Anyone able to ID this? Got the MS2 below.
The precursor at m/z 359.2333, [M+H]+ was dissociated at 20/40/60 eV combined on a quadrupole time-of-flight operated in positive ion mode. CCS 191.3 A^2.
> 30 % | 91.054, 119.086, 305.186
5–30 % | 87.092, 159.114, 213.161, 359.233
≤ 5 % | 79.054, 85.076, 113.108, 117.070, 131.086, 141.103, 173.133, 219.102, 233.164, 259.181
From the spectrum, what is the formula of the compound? C21H30N2O3. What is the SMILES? CC(OCC1CC1)C(=O)N1CCN(C(=O)C(C)(C)c2ccccc2)CC1.
